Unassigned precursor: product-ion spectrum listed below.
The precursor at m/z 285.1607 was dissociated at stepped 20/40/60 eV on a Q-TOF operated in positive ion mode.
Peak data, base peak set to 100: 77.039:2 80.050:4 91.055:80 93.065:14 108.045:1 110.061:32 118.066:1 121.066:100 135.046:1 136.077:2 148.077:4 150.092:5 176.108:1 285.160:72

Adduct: [M+H]+
Formula: C17H20N2O2
Smiles: COc1ccccc1CNC1CCOC1c1cccnc1
